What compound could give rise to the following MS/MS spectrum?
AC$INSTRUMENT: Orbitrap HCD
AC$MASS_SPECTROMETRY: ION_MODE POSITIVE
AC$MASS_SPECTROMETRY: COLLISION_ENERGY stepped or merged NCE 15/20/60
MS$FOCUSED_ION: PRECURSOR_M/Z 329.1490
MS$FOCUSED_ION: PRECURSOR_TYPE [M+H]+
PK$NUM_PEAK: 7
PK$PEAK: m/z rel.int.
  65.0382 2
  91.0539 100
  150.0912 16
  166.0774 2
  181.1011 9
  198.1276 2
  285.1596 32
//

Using [M+H]+, the arithmetic 329.1490 - 1.0073 gives 328.1417 Da for M.
Formula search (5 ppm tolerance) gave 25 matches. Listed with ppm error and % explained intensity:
C12H21N6O3P +1.4 ppm, 79%
C18H20N2O4 -1.8 ppm, 100%
C11H17FN8O3 +2.9 ppm, 81%
C11H20N8O2S -3.9 ppm, 92%
Formula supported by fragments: C18H20N2O4, -1.8 ppm, RDBE 10.
The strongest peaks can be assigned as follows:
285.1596 C17H21N2O2+, loss of carbon dioxide (CO2)
150.0912 C9H12NO+, loss of C9H9NO3
91.0539 C7H7+, loss of C11H14N2O4; benzyl/tropylium
Result: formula C18H20N2O4, SMILES O=C(NC(CO)C(=O)NCc1ccccc1)OCc1ccccc1
Stereochemical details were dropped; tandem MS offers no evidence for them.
